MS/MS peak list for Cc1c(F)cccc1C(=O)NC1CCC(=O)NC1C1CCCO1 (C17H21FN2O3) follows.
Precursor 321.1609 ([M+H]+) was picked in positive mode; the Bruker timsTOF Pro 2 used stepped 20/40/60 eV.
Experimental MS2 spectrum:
137.040, 100.0 = C8H6FO+
109.045, 58.8 = C7H6F+
321.162, 17.7 = C17H22FN2O3+
83.029, 9.1
168.102, 3.9 = C9H14NO2+
303.151, 3.6 = C17H20FN2O2+
123.081, 2.2 = C8H11O+
